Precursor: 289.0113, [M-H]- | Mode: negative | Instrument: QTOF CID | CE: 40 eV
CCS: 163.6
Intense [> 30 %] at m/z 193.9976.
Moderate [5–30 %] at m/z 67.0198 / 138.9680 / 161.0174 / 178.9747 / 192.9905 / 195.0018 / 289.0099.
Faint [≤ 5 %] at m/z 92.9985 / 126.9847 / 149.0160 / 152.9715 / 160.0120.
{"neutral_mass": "290.0184", "precursor_ion": "C13H9N2O2S2-", "fragments": "193.9976 C8H6N2S2-, 192.9905 C8H5N2S2-, 67.0198 C4H3O-", "formula": "C13H10N2O2S2", "rdbe": "10", "groups": "amide, furan, thiophene, thiazole", "smiles": "Cc1nc(-c2cccs2)c(NC(=O)c2ccco2)s1"}
